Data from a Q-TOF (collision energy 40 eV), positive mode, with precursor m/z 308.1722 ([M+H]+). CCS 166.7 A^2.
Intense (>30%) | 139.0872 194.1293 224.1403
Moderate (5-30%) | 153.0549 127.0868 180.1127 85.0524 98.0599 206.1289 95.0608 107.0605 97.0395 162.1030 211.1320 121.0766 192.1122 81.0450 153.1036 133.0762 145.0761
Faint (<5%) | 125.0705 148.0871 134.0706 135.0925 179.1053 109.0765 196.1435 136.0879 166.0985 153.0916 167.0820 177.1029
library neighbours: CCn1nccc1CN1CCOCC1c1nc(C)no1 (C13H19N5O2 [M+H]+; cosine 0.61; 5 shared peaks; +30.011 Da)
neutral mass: 307.1644
candidate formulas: C14H21N5O3 (+1.6 ppm), C9H22ClN9O (+4.4 ppm), C13H26ClN3O3 (-4.4 ppm), C9H21F4N5O2 (+5.8 ppm), C14H24ClF2N3 (+7.3 ppm); 14 CHNOPSFCl formulas within 10 ppm
formula: C14H21N5O3
fragments: 224.1403 C11H18N3O2+; 194.1293 C10H16N3O+; 139.0872 C7H11N2O+
smiles: COCCn1cc(C2OCCC2NCc2nonc2C)cn1
